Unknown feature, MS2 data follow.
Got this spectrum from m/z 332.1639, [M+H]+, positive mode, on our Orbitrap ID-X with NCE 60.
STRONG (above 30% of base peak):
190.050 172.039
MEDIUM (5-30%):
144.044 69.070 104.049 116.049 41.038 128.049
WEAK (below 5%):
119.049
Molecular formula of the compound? C22H21NO2
Identify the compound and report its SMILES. Cc1ccc(C(=O)c2cn(CC3CCC3)c3ccccc3c2=O)cc1
